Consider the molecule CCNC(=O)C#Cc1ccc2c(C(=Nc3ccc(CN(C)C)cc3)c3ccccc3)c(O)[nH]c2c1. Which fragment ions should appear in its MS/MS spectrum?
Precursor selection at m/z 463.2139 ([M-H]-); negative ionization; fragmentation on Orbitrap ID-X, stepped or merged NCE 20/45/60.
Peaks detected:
30-100%: 463.2122
5-30%: 216.0813 348.1251 418.1544 419.1624
0-5%: 347.1168 362.1404 375.1484 392.1754
